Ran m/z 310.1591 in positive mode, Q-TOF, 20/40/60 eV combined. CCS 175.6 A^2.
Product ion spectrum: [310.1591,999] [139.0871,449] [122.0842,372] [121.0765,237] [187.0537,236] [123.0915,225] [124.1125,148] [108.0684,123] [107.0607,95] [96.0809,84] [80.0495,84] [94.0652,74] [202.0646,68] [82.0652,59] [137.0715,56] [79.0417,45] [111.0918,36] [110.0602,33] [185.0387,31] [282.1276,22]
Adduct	[M+H]+
Formula	C15H23N3O2S
Fragments	187.0537 C7H11N2O2S+; 122.0842 C7H10N2+; 121.0765 C7H9N2+
Smiles	CN(C)c1ccc(S(=O)(=O)N2CCCC2C2CCC2)cn1
